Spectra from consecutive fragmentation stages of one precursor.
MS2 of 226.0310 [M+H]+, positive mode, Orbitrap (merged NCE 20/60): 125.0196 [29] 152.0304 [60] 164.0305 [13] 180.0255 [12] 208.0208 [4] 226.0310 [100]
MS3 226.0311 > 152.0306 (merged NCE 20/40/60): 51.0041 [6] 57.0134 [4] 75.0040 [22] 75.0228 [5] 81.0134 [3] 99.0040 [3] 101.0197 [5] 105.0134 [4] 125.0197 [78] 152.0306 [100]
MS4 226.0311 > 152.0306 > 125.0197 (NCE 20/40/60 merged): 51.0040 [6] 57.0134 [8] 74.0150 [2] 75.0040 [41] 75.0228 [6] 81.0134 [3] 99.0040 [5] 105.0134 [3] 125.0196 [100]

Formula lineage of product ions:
C10H6F2NO3+ -(C2H2O3)-> C8H4F2N+ -(CHN)-> C7H3F2+
1. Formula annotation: C10H5F2NO3
2. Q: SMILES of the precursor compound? O=C(O)c1c[nH]c2cc(F)c(F)cc2c1=O
